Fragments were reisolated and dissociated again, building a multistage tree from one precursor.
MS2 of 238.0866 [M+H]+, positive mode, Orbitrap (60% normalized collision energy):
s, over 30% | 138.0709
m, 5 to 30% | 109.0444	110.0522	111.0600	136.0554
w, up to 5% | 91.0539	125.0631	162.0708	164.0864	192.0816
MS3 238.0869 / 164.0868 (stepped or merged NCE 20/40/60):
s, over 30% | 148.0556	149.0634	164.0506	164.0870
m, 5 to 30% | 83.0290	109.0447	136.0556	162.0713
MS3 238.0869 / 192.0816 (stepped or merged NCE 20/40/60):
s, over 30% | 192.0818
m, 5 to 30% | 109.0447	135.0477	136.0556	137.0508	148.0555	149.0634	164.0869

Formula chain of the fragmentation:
C12H13FNO3+, minus C2H2O3 gives C10H11FN+
C12H13FNO3+, minus CH2O2 gives C11H11FNO+
1. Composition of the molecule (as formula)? C12H12FNO3
2. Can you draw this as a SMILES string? Cc1cc(N2CC(C(=O)O)CC2=O)ccc1F
3. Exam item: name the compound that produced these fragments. 1-(4-fluoro-3-methylphenyl)-5-oxopyrrolidine-3-carboxylic acid
